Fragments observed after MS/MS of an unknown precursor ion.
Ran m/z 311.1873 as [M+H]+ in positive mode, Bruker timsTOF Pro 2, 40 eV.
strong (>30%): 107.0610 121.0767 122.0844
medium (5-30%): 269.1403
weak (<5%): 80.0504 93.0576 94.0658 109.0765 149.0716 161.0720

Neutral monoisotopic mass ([M+H]+): 311.1873 - 1.0073 = 310.1800 Da
24 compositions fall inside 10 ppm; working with C18H22N4O (+2.1 ppm; RDBE 10).
Fragment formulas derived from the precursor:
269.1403 C15H17N4O+, loss of propene (C3H6)
149.0716 C8H9N2O+, loss of C10H14N2
122.0844 C7H10N2+, loss of C11H13N2O
121.0767 C7H9N2+, loss of C11H14N2O
107.0610 C6H7N2+, loss of C12H16N2O
94.0658 C6H8N+, loss of C12H15N3O
Matched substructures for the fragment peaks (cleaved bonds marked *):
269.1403 *N(C)c1ccc(CNc2ccc3c(c2)C(=O)NC3)cn1
149.0716 *Nc1ccc2c(c1)C(=O)NC2
122.0844 *Cc1ccc(N(*)C)nc1
121.0767 *Cc1ccc(N(*)C)nc1
In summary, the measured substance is CC(C)N(C)c1ccc(CNc2ccc3c(c2)C(=O)NC3)cn1, of composition C18H22N4O.
